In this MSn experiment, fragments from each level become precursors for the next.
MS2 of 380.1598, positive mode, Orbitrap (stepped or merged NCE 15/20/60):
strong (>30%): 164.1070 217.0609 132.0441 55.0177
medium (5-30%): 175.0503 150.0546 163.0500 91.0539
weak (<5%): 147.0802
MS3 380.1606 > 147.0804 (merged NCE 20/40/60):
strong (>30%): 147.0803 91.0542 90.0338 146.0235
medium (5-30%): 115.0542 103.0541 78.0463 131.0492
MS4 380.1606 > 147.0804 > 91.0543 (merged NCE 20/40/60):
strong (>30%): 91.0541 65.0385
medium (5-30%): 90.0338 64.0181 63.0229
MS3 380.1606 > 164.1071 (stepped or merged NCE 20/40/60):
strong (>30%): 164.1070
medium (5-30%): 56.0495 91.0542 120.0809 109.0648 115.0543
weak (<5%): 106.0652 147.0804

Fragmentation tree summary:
C21H22N3O4+ -(C11H11N3O3)-> C10H11O+ -(C3H4O)-> C7H7+
C21H22N3O4+ -(C11H8N2O3)-> C10H14NO+
1. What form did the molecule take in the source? [M+H]+
2. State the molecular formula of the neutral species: C21H21N3O4
3. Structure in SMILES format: COc1cccc(C2(NC(=O)CCn3c(=O)[nH]c(=O)c4ccccc43)CC2)c1
